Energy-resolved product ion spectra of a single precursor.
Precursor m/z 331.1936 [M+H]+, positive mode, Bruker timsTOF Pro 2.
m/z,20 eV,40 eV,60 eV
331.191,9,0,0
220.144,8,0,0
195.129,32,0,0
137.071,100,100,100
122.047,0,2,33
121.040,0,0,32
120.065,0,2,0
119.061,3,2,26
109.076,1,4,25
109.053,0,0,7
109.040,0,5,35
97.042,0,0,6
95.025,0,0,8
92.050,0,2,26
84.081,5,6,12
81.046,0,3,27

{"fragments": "195.129 C11H16FN2+, 137.071 C7H9N2O+, 122.047 C6H6N2O+, 121.040 C6H5N2O+, 109.076 C6H9N2+, 92.050 C6H6N+, 84.081 C5H10N+", "formula": "C18H23FN4O", "smiles": "CC(C)c1[nH]ncc1C(=O)N1CCC(Nc2ccccc2F)CC1"}
